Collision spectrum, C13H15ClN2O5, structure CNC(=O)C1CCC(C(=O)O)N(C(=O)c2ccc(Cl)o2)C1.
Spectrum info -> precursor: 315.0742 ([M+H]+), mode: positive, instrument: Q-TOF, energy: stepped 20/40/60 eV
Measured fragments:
- above 30% of base peak: 124.0763; 128.9742; 269.0691
- 5-30%: 110.0603; 167.0822
- below 5%: 72.9836; 202.0507; 297.0664
